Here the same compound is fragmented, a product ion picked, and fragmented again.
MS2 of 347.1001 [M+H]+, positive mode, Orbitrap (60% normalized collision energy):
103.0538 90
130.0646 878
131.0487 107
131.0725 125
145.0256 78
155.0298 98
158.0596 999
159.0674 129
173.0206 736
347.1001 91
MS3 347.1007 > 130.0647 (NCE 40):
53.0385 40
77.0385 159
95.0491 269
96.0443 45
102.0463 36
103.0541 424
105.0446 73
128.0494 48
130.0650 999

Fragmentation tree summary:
C18H14F3N2O2+ -(C9H6F3NO2)-> C9H8N+
{"formula": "C18H13F3N2O2", "smiles": "O=C(NCc1ccc(-c2ccco2)nc1)c1cccc(C(F)(F)F)c1"}
